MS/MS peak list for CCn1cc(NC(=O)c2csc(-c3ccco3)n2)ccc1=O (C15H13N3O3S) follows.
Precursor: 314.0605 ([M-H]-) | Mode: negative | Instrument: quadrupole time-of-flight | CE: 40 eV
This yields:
x = { 94.9954, 107.0248, 120.9990, 132.0317, 133.0405, 135.0194, 148.9931, 150.0017, 161.0712, 214.0194, 215.0283, 241.0067, 243.0238, 284.0138 };
RelativeIntensity = { 2, 5, 6, 8, 5, 100, 2, 87, 9, 3, 5, 2, 17, 9 };
CCS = 180.8
